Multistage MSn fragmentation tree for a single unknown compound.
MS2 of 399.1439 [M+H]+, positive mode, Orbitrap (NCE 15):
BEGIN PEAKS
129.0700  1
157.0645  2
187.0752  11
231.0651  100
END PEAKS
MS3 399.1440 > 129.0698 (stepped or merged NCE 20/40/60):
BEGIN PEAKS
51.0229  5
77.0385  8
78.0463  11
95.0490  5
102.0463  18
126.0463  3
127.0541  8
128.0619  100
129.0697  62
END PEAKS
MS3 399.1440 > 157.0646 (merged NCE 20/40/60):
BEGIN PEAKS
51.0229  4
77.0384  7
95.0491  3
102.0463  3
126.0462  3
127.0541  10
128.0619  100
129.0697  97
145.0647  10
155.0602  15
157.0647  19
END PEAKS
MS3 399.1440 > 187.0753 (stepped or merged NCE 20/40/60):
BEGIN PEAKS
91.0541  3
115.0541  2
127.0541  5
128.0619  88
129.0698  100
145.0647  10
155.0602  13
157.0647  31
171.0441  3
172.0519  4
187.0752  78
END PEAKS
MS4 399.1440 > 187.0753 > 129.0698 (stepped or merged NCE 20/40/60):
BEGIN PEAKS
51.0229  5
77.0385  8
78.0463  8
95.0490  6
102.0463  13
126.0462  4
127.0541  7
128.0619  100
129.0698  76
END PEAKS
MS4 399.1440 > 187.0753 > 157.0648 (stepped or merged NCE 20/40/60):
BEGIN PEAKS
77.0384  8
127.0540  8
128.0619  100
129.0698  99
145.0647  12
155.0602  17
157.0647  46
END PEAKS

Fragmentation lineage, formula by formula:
C22H23O7+ -(C12H14O7)-> C10H9+
C22H23O7+ -(C11H14O6)-> C11H9O+
C22H23O7+ -(C10H12O5)-> C12H11O2+ -(C2H2O2)-> C10H9+
C22H23O7+ -(C10H12O5)-> C12H11O2+ -(CH2O)-> C11H9O+
What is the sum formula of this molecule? C22H22O7
Compound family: Lignans, neolignans and related compounds > Lignan lactones
Give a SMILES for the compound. c1(C2c3cc4c(cc3CC3COC(=O)C32)OCO4)cc(OC)c(OC)c(OC)c1
What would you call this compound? Deoxypodophyllotoxin
Producer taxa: Anthriscus sylvestris, Podophyllum peltatum, among others
